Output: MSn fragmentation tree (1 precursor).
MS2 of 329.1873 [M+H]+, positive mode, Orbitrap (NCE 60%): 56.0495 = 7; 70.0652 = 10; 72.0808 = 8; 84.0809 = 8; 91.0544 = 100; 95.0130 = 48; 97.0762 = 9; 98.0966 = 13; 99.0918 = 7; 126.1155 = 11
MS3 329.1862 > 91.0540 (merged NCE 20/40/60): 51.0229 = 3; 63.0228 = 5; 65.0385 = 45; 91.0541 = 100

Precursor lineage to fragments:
C19H25N2O3+ -(C12H18N2O3)-> C7H7+
Anyone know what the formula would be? C19H24N2O3
Structure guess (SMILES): CC(CN1CCN(Cc2ccccc2)CC1)OC(=O)c1ccco1
